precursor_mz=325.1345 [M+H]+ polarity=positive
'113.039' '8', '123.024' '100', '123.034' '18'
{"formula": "C19H17FN2O2", "groups": "amide; benzene ring; piperidine; aryl fluoride", "smiles": "O=C(c1ccc(F)cc1)N1CCC(c2nc3ccccc3o2)CC1", "instrument": "Orbitrap ID-X", "collision_energy": "NCE 60%"}
